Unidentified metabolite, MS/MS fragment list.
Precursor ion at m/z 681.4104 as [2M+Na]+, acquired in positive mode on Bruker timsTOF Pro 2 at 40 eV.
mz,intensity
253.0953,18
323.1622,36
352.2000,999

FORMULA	C19H27N3O2
NAME	N-[2-(4-ethoxy-1H-indol-3-yl)ethyl]-3-methylpiperidine-1-carboxamide
SMILES	CCOc1cccc2[nH]cc(CCNC(=O)N3CCCC(C)C3)c12
